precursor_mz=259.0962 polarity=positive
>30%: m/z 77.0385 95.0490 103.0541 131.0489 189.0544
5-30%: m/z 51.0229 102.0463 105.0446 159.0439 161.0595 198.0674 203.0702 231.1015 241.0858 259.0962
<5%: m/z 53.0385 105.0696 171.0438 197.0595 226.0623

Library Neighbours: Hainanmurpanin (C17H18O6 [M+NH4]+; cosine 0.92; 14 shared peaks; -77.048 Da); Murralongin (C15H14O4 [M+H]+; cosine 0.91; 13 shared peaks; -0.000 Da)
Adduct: [M+H]+
Formula: C15H14O4
Fragments: 189.0544 C11H9O3+; 131.0489 C9H7O+; 103.0541 C8H7+; 77.0385 C6H5+; 51.0229 C4H3+
Diagnostic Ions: 77.0385 = phenyl
Class: Phenylpropanoids and polyketides / Coumarins and derivatives
Np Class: Shikimates and Phenylpropanoids > Coumarins > Simple coumarins
Name: Murrayone
Smiles: C=C(C)C(=O)Cc1c(OC)ccc2ccc(=O)oc12
Reported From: Murraya gleniei, Murraya paniculata, Murraya exotica
Instrument: Orbitrap ID-X, MSn scans merged into one pseudo-MS2
Collision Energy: NCE 20/30/40/60 merged
